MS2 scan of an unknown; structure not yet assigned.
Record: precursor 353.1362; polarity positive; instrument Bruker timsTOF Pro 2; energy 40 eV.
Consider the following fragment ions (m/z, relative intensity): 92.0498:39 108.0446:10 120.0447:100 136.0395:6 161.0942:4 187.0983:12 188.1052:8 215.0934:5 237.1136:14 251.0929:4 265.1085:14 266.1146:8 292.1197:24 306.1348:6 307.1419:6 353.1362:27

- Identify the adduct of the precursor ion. [M+H]+
- Neutral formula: C17H16N6O3
- Substructure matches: amide; nitro; pyridine; pyrazole
- Structure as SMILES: c1cc(-n2nc(C)cc2C)ncc1NC(=O)c1cc([N+](=O)[O-])cnc1C
- Name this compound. N-[6-(3,5-dimethyl-1H-pyrazol-1-yl)pyridin-3-yl]-2-methyl-5-nitropyridine-3-carboxamide
